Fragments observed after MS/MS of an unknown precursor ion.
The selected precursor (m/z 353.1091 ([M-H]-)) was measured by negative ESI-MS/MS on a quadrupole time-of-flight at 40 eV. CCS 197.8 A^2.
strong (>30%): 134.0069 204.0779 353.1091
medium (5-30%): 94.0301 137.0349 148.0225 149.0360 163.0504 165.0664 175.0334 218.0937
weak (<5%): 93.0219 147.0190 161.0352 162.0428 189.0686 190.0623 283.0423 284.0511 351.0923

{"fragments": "218.0937 C11H12N3O2-, 204.0779 C10H10N3O2-, 175.0334 C9H7N2S-, 149.0360 C7H5N2O2-, 148.0225 C8H6NS-, 137.0349 C6H5N2O2-, 134.0069 C7H4NS-, 94.0301 C5H4NO-", "formula": "C18H18N4O2S", "rdbe": "12", "smiles": "O=C(c1cncc(O)c1)N1CCN(Cc2nc3ccccc3s2)CC1"}
